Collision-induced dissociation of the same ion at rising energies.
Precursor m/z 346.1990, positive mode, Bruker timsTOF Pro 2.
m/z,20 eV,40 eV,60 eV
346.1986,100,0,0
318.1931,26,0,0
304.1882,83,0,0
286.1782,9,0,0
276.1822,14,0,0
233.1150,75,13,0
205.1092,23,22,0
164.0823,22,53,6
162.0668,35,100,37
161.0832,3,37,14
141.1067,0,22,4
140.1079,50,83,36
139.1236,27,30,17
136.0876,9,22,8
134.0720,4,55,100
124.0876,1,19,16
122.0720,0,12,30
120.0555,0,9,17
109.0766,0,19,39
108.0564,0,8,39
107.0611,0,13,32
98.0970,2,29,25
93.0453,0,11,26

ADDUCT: [M+H]+
FRAGMENTS: 304.1882 C14H22N7O+; 233.1150 C10H13N6O+; 205.1092 C10H13N4O+; 164.0823 C8H10N3O+; 162.0668 C8H8N3O+; 161.0832 C8H9N4+; 140.1079 C8H14NO+; 139.1236 C8H15N2+
FORMULA: C16H23N7O2
SMILES: CC(=O)N1CCN(C(=O)c2nnn(-c3ccn(C)n3)c2C)C(C)(C)C1
